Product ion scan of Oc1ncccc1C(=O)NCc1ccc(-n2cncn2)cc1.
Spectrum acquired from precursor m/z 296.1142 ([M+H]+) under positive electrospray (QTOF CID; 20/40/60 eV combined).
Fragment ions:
104.0504 = 9, 122.0245 = 11, 131.0614 = 41, 146.0721 = 6, 158.0722 = 32, 159.0798 = 25, 175.0988 = 89, 296.1154 = 100
